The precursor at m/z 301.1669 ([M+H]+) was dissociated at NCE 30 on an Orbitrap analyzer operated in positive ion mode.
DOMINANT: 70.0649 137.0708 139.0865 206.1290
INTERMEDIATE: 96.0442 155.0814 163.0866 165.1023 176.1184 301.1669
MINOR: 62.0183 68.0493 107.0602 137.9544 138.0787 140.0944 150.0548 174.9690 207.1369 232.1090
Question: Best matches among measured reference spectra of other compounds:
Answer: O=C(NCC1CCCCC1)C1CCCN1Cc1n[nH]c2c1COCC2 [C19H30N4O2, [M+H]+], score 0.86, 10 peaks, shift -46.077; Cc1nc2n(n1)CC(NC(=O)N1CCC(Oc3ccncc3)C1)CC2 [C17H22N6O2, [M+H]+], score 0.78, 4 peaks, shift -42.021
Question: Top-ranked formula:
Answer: C16H20N4O2
Question: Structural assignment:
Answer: c1cncc(OC2CCN(Cc3n[nH]c4c3COCC4)C2)c1
